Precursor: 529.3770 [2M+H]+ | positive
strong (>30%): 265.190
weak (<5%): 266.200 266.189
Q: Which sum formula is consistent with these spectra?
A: C15H24N2O2
Q: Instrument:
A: Bruker timsTOF Pro 2
Q: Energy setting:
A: 20 eV
